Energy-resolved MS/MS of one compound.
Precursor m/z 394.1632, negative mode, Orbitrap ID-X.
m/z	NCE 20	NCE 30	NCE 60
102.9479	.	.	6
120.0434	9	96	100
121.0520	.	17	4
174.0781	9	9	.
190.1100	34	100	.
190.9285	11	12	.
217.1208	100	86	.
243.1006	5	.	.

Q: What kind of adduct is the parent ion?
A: [M-H]-
Q: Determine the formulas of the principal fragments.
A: 217.1208 C10H13N6-; 190.1100 C9H12N5-; 121.0520 C5H5N4-
Q: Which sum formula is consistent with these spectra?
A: C19H21N7O3
Q: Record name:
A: N-(2,3-DIHYDRO-1,4-BENZODIOXIN-6-YL)-4-{3-METHYL-[1,2,4]TRIAZOLO[4,3-B]PYRIDAZIN-7-YL}PIPERAZINE-1-CARBOXAMIDE
Q: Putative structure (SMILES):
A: Cc1nnc2cc(N3CCN(C(=O)Nc4ccc5c(c4)OCCO5)CC3)cnn12
